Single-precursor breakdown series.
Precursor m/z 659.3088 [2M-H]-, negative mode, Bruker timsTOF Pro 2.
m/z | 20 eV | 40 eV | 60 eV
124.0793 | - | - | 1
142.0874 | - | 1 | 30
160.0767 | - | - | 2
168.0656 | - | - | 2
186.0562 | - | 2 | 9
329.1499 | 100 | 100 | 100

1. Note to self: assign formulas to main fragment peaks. 329.1499 C18H21N2O4-; 142.0874 C7H12NO2-
2. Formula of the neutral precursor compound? C18H22N2O4
3. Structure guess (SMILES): O=C(CN1C(=O)CCc2ccccc21)NC1CCC(C(=O)O)CC1
